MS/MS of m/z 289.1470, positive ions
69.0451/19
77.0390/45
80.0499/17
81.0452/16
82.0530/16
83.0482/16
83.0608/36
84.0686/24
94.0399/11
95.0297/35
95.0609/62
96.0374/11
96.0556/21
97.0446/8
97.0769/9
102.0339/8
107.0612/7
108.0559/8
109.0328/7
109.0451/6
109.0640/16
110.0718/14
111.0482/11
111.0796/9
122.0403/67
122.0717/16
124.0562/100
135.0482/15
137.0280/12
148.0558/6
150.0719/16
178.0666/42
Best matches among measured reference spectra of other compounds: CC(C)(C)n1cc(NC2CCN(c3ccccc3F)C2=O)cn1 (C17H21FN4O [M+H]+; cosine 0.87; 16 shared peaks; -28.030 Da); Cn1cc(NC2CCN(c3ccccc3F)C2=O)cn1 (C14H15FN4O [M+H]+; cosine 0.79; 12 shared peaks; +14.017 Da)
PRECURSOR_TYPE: [M+H]+
Formula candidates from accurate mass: C15H17FN4O (+3.8 ppm), C15H20N4S (-4.0 ppm), C16H26Cl2 (-5.0 ppm), C10H23F2N2O3P (-5.9 ppm); 22 CHNOPSFCl formulas within 10 ppm
Elemental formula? C15H17FN4O
Major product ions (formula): 124.0562 C7H7FN+, 122.0403 C7H5FN+, 95.0609 C5H7N2+
What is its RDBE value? 9
Deduced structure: c1nn(CC)cc1NC1CCN(c2ccccc2F)C1=O
Instrument: Bruker timsTOF Pro 2
Energy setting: 60 eV
